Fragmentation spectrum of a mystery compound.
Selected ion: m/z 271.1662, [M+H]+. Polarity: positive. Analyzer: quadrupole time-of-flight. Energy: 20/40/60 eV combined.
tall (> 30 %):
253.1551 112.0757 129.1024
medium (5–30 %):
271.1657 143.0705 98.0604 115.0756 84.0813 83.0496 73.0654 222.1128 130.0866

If [M+H]+ is correct, the neutral compound is 271.1662 - 1.0073 = 270.1589 Da.
10 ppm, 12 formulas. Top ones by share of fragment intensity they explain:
C13H22N2O4 +3.6 ppm, 96%
C11H24F2N2OS +4.4 ppm, 58%
C11H19FN6O -5.6 ppm, 51%
C7H23N6O3P +7.4 ppm, 21%
Since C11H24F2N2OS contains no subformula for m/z 115.0756, and C13H22N2O4 yields C6H11O2+, the latter is preferred.
Selected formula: C13H22N2O4 (error +3.6 ppm, RDBE 4).
Identify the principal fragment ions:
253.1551 C13H21N2O3+, loss of water (H2O)
143.0705 C7H11O3+, loss of C6H12N2O
129.1024 C6H13N2O+, loss of C7H10O3
115.0756 C6H11O2+, loss of C7H12N2O2
112.0757 C6H10NO+, loss of C7H13NO3
98.0604 C5H8NO+, loss of C8H15NO3
84.0813 C5H10N+, loss of C8H13NO4; tetrahydropyridinium (piperidine type)
83.0496 C5H7O+, loss of C8H16N2O3
73.0654 C4H9O+, loss of C9H14N2O3
Fragment-to-structure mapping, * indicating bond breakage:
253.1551 *C(=O)CC(C)(C)CC(=O)NC1CCC(=O)N(C)C1
143.0705 *C(=O)CC(C)(C)CC(=O)O
129.1024 *NC1CCC(=O)N(C)C1
115.0756 *CC(C)(C)CC(=O)O
Our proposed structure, CN1CC(NC(=O)CC(C)(C)CC(=O)O)CCC1=O, matches the formula C13H22N2O4.
